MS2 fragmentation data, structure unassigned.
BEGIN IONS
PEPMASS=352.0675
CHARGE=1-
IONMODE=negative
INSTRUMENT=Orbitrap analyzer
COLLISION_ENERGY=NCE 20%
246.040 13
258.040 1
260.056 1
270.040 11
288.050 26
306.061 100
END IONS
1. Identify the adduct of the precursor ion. [M+HCOO]-
2. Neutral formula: C14H13NO7
3. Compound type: Organoheterocyclic compounds > Quinolines and derivatives > Benzoquinolines
4. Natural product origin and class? Alkaloids > Tyrosine alkaloids
5. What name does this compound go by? Narciclasine
6. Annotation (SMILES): O=C1NC2C(=CC(O)C(O)C2O)c2cc3c(c(O)c21)OCO3
7. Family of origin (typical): Amaryllidaceae
